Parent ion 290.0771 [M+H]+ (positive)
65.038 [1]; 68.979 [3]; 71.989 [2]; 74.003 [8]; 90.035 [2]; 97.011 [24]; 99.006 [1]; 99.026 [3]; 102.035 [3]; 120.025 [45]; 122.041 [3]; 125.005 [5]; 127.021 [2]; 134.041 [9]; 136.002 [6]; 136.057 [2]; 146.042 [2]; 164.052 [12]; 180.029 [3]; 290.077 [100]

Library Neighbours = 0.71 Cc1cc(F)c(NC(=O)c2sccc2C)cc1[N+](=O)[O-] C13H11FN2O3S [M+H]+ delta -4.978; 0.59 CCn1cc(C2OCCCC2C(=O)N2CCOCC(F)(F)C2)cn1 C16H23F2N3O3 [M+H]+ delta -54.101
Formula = C11H13F2N3O2S
Fragments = 164.052 C6H8F2NO2+, 134.041 C5H6F2NO+, 120.025 C4H4F2NO+
Smiles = O=C(c1snnc1C1CC1)N1CCOCC(F)(F)C1
Instrument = Bruker timsTOF Pro 2
Collision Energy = stepped 20/40/60 eV
Ccs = 156.9
